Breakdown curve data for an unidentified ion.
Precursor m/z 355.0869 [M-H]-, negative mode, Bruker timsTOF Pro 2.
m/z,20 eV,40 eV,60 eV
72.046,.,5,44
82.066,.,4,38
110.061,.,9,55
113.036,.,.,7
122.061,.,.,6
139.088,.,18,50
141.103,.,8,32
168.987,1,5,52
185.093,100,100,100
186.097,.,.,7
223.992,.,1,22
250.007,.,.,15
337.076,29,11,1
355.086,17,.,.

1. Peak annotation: 337.076 C16H15ClFN2O3-, 250.007 C12H6ClFNO2-, 223.992 C10H4ClFNO2-, 185.093 C8H13N2O3-, 168.987 C8H3ClFO-, 141.103 C7H13N2O-, 139.088 C7H11N2O-, 110.061 C6H8NO-
2. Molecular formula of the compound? C16H18ClFN2O4
3. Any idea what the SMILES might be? C1C(C(=O)NC)CCC(C(=O)O)N1C(=O)Cc1ccc(Cl)c(F)c1
4. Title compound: (2S,5S)-1-[2-(4-chloro-3-fluorophenyl)acetyl]-5-(methylcarbamoyl)piperidine-2-carboxylic acid
